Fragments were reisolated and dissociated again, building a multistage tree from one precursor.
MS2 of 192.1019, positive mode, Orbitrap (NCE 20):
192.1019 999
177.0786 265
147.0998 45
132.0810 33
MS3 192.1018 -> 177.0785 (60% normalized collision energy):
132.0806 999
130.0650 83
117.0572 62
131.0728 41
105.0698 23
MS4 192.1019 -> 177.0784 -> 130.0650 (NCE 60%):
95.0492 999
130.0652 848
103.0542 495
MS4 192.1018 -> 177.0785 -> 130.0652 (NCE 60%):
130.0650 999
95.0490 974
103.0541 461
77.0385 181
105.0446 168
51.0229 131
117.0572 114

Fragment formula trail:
C11H14NO2+ -(CH3)-> C10H11NO2+ -(CH3O2)-> C9H8N+
C11H14NO2+ -(CH3)-> C10H11NO2+ -(CH3O2)-> C9H8N+
1. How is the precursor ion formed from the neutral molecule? [M+H]+
2. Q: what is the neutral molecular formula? C11H13NO2
3. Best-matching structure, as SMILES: CN1CCc2cc(CC(=O)O)ccc21
